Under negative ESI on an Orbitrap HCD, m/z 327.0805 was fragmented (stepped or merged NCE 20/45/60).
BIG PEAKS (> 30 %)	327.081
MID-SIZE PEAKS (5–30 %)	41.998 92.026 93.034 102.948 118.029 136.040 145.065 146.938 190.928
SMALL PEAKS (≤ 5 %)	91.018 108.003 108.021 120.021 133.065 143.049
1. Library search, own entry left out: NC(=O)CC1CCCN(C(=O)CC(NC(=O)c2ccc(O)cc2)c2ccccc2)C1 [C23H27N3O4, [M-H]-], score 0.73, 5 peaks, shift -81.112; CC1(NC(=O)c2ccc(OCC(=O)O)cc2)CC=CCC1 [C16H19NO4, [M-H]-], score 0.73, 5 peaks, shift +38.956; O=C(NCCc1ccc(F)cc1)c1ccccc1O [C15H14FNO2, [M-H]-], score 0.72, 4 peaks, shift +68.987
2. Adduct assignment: [M-H]-
3. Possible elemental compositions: C20H12F4 (+0.8 ppm), C17H16N2O3S (-1.2 ppm), C10H19ClFN4O3P (+3.2 ppm); 41 CHNOPSFCl formulas within 5 ppm
4. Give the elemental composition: C17H16N2O3S
5. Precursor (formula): C17H15N2O3S-
6. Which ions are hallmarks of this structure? 41.998 = cyanate
7. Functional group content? amide; phenol; thioether; benzene ring
8. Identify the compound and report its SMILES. O=C(NN=Cc1cccc(OC2CSC2)c1)c1ccccc1O
